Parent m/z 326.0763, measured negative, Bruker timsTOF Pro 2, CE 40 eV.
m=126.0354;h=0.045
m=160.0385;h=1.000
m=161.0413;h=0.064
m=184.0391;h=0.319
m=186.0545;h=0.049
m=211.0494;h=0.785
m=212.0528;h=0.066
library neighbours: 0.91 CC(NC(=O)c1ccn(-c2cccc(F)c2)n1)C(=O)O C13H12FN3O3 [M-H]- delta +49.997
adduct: [M-H]-
formula: C14H12F3N3O3
smiles: CC(NC(=O)c1ccn(-c2cccc(C(F)(F)F)c2)n1)C(=O)O
name: (2R)-2-({1-[3-(trifluoromethyl)phenyl]-1H-pyrazol-3-yl}formamido)propanoic acid
